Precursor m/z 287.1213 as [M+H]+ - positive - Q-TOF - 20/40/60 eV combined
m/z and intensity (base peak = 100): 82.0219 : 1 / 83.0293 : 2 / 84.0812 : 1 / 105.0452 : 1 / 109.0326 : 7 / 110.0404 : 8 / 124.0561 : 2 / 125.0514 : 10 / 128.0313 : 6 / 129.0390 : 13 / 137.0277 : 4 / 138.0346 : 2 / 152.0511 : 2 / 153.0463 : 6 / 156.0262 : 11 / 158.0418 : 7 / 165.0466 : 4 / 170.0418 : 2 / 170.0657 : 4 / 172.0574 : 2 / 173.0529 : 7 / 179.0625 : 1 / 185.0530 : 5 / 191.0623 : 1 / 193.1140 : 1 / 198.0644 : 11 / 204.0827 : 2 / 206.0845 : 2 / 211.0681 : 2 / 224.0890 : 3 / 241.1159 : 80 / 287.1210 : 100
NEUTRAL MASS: 286.1129
PRECURSOR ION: C13H17F2N2O3+
FRAGMENTS: 241.1159 C12H15F2N2O+, 156.0262 C7H4F2NO+, 129.0390 C6H5F2N+, 125.0514 C6H6FN2+, 110.0404 C6H5FN+
NEUTRAL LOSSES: CH2O2 (formic acid (or H2O + CO)) to 241.1159
FORMULA: C13H16F2N2O3
RDBE: 6
GROUPS: carboxylic acid, amide, pyridine
SMILES: CC(C)(C)C(NC(=O)c1ccc(C(F)F)nc1)C(=O)O
NAME: 2-{[6-(difluoromethyl)pyridin-3-yl]formamido}-3,3-dimethylbutanoic acid
